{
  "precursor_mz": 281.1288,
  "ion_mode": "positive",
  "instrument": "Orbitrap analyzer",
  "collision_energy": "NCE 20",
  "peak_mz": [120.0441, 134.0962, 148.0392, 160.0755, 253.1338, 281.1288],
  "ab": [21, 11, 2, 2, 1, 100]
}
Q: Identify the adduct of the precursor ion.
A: [M+H]+
Q: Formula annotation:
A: C17H16N2O2
Q: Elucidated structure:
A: CN1C(=O)c2ccccc2NC(=O)C1Cc1ccccc1
Q: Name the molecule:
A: cyclopeptine
